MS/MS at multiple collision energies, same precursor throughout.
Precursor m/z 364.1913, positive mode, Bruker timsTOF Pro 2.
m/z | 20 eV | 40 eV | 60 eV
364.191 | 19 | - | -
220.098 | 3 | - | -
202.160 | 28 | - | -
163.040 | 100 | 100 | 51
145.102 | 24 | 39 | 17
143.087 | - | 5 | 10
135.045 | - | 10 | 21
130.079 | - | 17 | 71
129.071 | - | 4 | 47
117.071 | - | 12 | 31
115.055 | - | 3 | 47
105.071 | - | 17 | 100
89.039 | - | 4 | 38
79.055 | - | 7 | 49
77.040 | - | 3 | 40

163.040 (C9H7O3+) rules the low-energy spectrum, and 105.071 (C8H9+) rules the high-energy one.
Adduct: [M+H]+
Fragments: 202.160 C14H20N+; 163.040 C9H7O3+; 145.102 C11H13+; 135.045 C8H7O2+; 130.079 C10H10+; 129.071 C10H9+; 117.071 C9H9+; 115.055 C9H7+
Formula: C23H25NO3
Smiles: Cc1ccccc1C1CC(N(C(=O)c2ccc(CC(=O)O)cc2)C2CC2)C1
Name: 2-(4-{cyclopropyl[3-(2-methylphenyl)cyclobutyl]carbamoyl}phenyl)acetic acid
